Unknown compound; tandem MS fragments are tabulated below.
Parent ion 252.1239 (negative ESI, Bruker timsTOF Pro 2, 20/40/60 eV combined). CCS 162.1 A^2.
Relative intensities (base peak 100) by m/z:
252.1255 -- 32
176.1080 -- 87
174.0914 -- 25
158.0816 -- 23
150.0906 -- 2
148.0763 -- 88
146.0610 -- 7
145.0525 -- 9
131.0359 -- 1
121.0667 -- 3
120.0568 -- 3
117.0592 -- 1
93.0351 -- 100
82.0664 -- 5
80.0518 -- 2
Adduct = [M-H]-
Precursor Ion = C13H18NO4-
Fragments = 176.1080 C11H14NO-, 174.0914 C11H12NO-, 158.0816 C7H12NO3-, 148.0763 C9H10NO-, 146.0610 C9H8NO-, 93.0351 C6H5O-, 82.0664 C5H8N-
Formula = C13H19NO4
Rdbe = 5
Name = 1-(2-cyclobutylideneacetyl)-2-(methoxymethyl)pyrrolidine-2-carboxylic acid
Smiles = COCC1(C(=O)O)CCCN1C(=O)C=C1CCC1
